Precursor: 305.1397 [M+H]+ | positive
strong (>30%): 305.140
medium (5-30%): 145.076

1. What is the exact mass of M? 304.1324
2. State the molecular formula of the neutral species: C18H16N4O
3. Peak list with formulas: 145.076 C9H9N2+
4. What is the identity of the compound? N-[(1-METHYL-1H-1,3-BENZODIAZOL-5-YL)METHYL]-1H-INDOLE-6-CARBOXAMIDE
5. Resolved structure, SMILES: Cn1cnc2cc(CNC(=O)c3ccc4cc[nH]c4c3)ccc21
6. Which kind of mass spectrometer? Orbitrap ID-X
7. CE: NCE 20
